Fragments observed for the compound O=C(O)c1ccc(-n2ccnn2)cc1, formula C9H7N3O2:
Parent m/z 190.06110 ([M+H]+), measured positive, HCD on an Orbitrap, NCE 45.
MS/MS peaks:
intense [above 30% of base peak]	65.03828,78.04612 [C6H6+],91.05393,117.05712,190.06120 [C9H8N3O2+]
moderate [5-30%]	43.02893,77.03831 [C6H5+],92.04922,95.04890 [C6H7O+],105.03326 [C7H5O+],107.04893 [C7H7O+],116.04929,121.02831 [C7H5O2+],134.05988,148.03926,149.03451
